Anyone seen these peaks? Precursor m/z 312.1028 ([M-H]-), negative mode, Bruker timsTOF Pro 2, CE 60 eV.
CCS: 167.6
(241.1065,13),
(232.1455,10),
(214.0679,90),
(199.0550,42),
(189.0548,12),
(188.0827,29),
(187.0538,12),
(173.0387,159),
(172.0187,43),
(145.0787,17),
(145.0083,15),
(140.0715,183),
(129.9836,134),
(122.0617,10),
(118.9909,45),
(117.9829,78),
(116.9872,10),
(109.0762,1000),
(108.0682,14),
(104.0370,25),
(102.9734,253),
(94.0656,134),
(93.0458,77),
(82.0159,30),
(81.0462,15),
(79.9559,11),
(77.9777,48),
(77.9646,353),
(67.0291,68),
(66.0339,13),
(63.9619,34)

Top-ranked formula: C13H19N3O4S. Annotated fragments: 140.0715 C7H10NO2-; 109.0762 C6H9N2-; 77.9646 NO2S-. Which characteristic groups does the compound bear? carboxylic acid, sulfonamide, pyrrolidine, pyrazole. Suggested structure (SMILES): CC(C)n1cc(S(=O)(=O)N2C3CCC2C(C(=O)O)C3)cn1.
